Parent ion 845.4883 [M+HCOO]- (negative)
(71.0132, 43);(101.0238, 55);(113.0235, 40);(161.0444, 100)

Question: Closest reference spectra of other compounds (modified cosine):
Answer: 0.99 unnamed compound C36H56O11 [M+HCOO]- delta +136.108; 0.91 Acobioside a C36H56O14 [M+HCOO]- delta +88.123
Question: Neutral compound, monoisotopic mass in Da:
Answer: 800.4922
Question: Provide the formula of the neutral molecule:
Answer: C42H72O14
Question: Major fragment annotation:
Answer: 161.0444 C6H9O5-, 113.0235 C5H5O3-, 101.0238 C4H5O3-, 71.0132 C3H3O2-
Question: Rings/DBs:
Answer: 7
Question: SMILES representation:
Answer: CC(CCC(O)C(C)(C)O)C1CCC2(C)C3CC=C4C(CCC(OC5OC(COC6OC(CO)C(O)C(O)C6O)C(O)C(O)C5O)C4(C)C)C3(C)C(O)CC12C
Question: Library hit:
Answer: Mogroside II-A2
Question: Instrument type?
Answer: Orbitrap ID-X
Question: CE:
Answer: NCE 30
